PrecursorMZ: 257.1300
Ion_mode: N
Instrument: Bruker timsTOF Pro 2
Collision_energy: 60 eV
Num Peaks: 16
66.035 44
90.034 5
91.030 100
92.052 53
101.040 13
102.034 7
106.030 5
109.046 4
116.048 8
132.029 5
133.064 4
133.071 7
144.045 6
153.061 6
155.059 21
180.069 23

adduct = [M-H]-
neutral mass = 258.1368
precursor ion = C15H17N2O2-
fragments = 180.069 C12H8N2-, 144.045 C9H6NO-, 133.064 C9H9O-, 116.048 C8H6N-, 101.040 C8H5-, 91.030 C5H3N2-, 66.035 C4H4N-
formula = C15H18N2O2
rdbe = 8
groups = amide; methoxy; benzene ring
name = N-(1-methoxy-2-phenylpropan-2-yl)-1H-pyrrole-2-carboxamide
smiles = c1ccc(C(=O)NC(C)(COC)c2ccccc2)[nH]1
